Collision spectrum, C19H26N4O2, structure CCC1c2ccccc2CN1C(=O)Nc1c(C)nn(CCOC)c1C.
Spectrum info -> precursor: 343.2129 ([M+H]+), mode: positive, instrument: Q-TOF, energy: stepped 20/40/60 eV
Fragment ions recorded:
TALL (above 30% of base peak): m/z 164.083 196.109 343.213
MEDIUM (5-30%): m/z 131.086 148.113
SHORT (below 5%): m/z 91.055 95.062 121.040 121.077 123.056 138.067
CCS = 190.6
